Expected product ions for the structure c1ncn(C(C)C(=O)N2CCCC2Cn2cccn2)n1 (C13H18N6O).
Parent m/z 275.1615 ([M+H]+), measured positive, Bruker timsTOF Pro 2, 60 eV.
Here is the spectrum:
{"data": [[67.042, 2], [67.054, 3], [68.049, 4], [69.044, 8], [70.040, 5], [80.049, 6], [82.065, 24], [84.081, 100], [95.060, 4], [96.055, 28], [108.082, 3], [110.097, 22], [112.076, 10], [138.093, 8]]}
